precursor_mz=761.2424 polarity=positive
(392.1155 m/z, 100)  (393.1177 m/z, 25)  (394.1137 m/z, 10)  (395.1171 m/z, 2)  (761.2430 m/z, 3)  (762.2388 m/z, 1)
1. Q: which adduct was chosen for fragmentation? [2M+Na]+
2. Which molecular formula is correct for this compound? C18H19N5O2S
3. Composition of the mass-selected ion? C36H38N10NaO4S2+
4. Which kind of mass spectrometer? Bruker timsTOF Pro 2
5. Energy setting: stepped 20/40/60 eV
6. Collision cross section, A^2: 280.6
